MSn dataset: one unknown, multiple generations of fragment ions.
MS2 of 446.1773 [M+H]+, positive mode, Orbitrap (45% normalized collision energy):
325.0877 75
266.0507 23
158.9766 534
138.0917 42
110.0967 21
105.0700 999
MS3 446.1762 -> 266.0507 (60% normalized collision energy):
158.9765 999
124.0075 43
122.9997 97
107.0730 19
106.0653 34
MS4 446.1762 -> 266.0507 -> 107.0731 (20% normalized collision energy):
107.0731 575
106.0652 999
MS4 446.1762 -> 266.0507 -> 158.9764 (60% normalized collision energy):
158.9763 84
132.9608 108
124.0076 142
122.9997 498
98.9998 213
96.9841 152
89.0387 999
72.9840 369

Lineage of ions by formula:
C24H30Cl2N3O+ -(C10H16N2O)-> C14H14Cl2N+ -(C7H5Cl2)-> C7H9N+
C24H30Cl2N3O+ -(C10H16N2O)-> C14H14Cl2N+ -(C7H9N)-> C7H5Cl2+
{"formula": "C24H29Cl2N3O", "smiles": "Cc1ccc(CNC(=O)N2CCCC3(CCN(Cc4ccc(Cl)c(Cl)c4)C3)C2)cc1"}
